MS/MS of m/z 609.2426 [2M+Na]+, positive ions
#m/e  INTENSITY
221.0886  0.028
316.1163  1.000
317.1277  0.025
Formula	C15H19NO5
Fragments	316.1163 C15H19NNaO5+
Instrument	Bruker timsTOF Pro 2
Collision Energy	20/40 eV combined
Ccs	220.6
